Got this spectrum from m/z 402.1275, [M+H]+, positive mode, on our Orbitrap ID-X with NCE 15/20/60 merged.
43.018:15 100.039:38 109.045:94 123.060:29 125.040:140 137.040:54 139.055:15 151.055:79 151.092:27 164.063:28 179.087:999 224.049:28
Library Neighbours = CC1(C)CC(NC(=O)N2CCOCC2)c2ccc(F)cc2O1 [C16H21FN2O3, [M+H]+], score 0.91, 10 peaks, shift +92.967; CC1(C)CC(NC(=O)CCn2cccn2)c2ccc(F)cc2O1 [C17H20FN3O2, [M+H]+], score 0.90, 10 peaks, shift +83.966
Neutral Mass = 401.1209
Formula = C20H20FN3O3S
Rdbe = 12
Smiles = CC1(C)CC(NC(=O)CCc2nc(-c3cccs3)no2)c2ccc(F)cc2O1
